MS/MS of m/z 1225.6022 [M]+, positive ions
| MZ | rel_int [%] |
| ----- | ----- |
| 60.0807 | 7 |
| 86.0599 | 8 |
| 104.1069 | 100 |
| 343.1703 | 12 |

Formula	C63H85N8O17+
Fragments	104.1069 C5H14NO+; 60.0807 C3H10N+
Name	Rezafungin
Smiles	CCCCCOc1ccc(-c2ccc(-c3ccc(C(=O)NC4CC(O)C(OCC[N+](C)(C)C)NC(=O)C5C(O)C(C)CN5C(=O)C(C(C)O)NC(=O)C(C(O)C(O)c5ccc(O)cc5)NC(=O)C5CC(O)CN5C(=O)C(C(C)O)NC4=O)cc3)cc2)cc1
Instrument	Orbitrap ID-X
Collision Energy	stepped or merged NCE 20/45/60
